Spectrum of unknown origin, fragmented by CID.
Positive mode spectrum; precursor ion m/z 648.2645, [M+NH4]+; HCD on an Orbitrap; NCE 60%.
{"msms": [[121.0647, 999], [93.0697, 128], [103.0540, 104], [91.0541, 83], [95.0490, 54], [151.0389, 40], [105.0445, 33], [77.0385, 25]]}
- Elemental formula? C32H38O13
- What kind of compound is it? Prenol lipids / Terpene glycosides
- Candidate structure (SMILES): CC=C1C(OC2OC(CO)C(O)C(O)C2O)OC=C(C(=O)OCCc2ccc(O)cc2)C1CC(=O)OCCc1ccc(O)cc1
- Most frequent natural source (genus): Fraxinus
